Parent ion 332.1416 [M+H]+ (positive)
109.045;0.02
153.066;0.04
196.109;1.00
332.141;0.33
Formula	C17H18FN3O3
Rdbe	10
Smiles	c1(CC(=O)N2CCCN(C(=O)c3ccon3)CC2)cccc(F)c1
Instrument	Bruker timsTOF Pro 2
Collision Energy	20 eV
Ccs	169.2
